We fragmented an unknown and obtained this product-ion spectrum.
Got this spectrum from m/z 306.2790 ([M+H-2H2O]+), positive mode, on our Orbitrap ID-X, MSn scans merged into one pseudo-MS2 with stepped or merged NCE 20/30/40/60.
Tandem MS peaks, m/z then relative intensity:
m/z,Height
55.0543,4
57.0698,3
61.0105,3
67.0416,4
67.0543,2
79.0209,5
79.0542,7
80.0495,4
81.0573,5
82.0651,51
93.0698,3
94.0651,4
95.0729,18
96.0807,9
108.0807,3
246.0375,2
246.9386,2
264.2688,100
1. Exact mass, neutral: 341.2930
2. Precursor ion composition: C20H36NO+
3. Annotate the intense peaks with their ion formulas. 264.2688 C18H34N+, 95.0729 C6H9N+, 82.0651 C5H8N+
4. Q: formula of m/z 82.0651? C5H8N+
5. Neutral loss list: C2H2O (ketene) to 264.2688
6. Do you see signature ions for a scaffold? 264.2688 = d18:1 sphingoid base
7. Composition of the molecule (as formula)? C20H39NO3
8. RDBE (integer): 2
9. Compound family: Lipids and lipid-like molecules > Sphingolipids > Ceramides
10. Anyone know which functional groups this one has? amide, alcohol, long alkyl chain
11. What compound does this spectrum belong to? N-acetylsphingosine
12. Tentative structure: CCCCCCCCCCCCCC=CC(O)C(CO)NC(C)=O
